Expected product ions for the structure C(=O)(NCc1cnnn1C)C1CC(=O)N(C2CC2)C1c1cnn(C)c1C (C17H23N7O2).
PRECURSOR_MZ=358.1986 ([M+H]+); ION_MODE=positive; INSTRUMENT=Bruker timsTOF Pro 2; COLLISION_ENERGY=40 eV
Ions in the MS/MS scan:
strong (>30%): 96.0560 109.0765 133.0765 135.0922 147.0921 149.0723 161.0717 164.1188 175.0874 190.0982 218.1293
medium (5-30%): 68.0499 122.0603 123.0556 139.0628 160.0868 162.1025 163.0872 175.1234 246.1234
Collision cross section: 182.8
